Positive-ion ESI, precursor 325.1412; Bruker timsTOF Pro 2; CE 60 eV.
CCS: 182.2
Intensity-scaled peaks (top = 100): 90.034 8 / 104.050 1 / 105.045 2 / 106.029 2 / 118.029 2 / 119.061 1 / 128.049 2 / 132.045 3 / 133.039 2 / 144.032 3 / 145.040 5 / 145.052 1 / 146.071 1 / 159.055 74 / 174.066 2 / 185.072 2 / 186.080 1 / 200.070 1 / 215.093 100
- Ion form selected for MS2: [M+H]+
- Formula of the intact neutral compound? C16H16N6O2
- SMILES: COc1ccc(C(=O)Nc2cccc(-c3nnc(C)n3C)c2)nn1
